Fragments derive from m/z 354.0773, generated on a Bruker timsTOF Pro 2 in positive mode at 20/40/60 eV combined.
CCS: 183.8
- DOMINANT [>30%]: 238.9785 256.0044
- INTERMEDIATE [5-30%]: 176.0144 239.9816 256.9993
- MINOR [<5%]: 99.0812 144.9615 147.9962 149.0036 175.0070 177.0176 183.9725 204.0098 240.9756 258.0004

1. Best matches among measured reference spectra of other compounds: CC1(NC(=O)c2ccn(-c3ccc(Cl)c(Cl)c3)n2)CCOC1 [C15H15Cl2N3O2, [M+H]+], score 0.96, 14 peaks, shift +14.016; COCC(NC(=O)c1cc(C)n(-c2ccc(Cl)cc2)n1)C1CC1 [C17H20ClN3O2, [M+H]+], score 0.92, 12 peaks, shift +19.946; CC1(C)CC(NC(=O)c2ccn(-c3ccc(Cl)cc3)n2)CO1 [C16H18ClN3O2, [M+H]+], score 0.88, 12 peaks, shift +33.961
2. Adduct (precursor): [M+H]+
3. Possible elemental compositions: C16H17Cl2N3O2 (+0.7 ppm), C14H15F4NO3S (-2.4 ppm), C17H9F2N5O2 (-6.8 ppm), C9H16ClN7O4S (+7.7 ppm), C12H13Cl2N9 (+8.3 ppm); 118 CHNOPSFCl formulas within 10 ppm
4. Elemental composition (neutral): C16H17Cl2N3O2
5. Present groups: amide; benzene ring; pyrazole; aryl chloride
6. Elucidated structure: CC1(NC(=O)c2ccn(-c3ccc(Cl)c(Cl)c3)n2)CCOCC1
7. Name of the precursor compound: 1-(3,4-dichlorophenyl)-N-(4-methyloxan-4-yl)-1H-pyrazole-3-carboxamide
